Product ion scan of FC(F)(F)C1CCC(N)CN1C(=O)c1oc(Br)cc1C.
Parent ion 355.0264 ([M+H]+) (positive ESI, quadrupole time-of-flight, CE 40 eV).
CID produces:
mz | RA % | assignment
130.9493 | 9 | C4H4Br+
152.0686 | 5 | C6H9F3N+
186.9395 | 100 | C6H4BrO2+
CCS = 165.1
